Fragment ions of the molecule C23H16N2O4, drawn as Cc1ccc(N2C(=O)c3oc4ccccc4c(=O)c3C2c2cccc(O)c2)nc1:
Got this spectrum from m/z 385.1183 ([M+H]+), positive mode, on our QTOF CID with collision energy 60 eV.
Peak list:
> 30 % at m/z 92.050 135.056 237.103 263.083.
5–30 % at m/z 165.071 221.063 235.086 249.057.
